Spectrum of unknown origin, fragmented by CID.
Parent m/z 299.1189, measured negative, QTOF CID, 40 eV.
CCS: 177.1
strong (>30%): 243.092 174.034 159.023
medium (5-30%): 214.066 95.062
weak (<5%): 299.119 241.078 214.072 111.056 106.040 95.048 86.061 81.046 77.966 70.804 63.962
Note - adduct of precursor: [M-H]-. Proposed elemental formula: C12H20N4O3S. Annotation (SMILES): CCC(=O)N1CCC(NS(=O)(=O)c2cn(C)c(C)n2)C1.
